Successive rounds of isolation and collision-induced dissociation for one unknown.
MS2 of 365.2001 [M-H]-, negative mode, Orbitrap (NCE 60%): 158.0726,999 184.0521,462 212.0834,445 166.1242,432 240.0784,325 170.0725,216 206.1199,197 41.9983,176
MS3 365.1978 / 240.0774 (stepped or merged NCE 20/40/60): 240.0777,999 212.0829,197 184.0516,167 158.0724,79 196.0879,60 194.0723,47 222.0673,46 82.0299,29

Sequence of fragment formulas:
C21H25N4O2-, minus C8H15N gives C13H10N3O2-
Formula: C21H26N4O2
Smiles: CC1CCC(N2CC(C(=O)Nc3cn[nH]c3-c3ccccc3)CC2=O)CC1
